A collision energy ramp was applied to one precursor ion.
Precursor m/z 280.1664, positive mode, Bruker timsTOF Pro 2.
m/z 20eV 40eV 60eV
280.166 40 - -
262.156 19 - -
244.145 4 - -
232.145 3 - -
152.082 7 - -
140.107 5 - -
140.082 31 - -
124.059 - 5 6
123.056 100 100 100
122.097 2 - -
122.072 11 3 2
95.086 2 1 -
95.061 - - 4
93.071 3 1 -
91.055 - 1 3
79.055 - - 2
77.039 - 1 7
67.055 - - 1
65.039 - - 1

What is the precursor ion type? [M+H]+
What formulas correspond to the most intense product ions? 262.156 C14H20N3O2+; 140.082 C6H10N3O+; 123.056 C6H7N2O+; 122.072 C6H8N3+
Determine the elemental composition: C14H21N3O3
Identify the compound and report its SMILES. Cc1[nH]nc(C(=O)NC2CC(O)C23CCOCC3)c1C
